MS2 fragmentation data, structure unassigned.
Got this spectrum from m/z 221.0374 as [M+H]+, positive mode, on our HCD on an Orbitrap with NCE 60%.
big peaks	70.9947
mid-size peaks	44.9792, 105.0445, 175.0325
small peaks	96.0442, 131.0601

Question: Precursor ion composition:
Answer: C10H9N2O2S+
Question: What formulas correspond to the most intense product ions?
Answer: 175.0325 C9H7N2S+
Question: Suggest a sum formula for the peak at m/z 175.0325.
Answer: C9H7N2S+
Question: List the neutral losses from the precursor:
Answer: CH2O2 (formic acid (or H2O + CO)) to 175.0325
Question: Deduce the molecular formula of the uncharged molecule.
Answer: C10H8N2O2S
Question: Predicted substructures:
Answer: carboxylic acid, pyridine, thiazole
Question: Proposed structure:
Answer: O=C(O)Cc1csc(-c2ccccn2)n1
